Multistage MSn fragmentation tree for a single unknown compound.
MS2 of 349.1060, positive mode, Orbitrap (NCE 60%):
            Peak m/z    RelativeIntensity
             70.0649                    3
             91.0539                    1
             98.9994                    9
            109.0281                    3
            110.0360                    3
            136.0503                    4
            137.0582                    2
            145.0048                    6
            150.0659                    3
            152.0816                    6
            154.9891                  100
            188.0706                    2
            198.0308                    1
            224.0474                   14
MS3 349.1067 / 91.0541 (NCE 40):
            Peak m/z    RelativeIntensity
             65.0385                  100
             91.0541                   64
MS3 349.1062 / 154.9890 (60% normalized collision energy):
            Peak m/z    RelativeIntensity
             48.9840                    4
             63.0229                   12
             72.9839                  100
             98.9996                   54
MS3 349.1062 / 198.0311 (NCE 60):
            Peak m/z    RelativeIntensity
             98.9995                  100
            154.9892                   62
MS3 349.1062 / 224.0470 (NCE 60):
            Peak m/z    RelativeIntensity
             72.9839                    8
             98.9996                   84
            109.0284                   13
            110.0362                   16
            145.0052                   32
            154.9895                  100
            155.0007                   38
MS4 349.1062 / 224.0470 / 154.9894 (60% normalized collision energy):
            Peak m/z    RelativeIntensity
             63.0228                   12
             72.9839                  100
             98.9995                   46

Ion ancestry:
C16H18ClN4O3+, minus C9H14N4O gives C7H4ClO2+
C16H18ClN4O3+, minus C7H9N3O gives C9H9ClNO2+
C16H18ClN4O3+, minus C5H7N3O gives C11H11ClNO2+, minus C4H7N gives C7H4ClO2+
{"adduct": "[M+H]+", "formula": "C16H17ClN4O3", "smiles": "COc1cc(N2CCN(C(=O)c3cc(O)ccc3Cl)CC2)ncn1"}
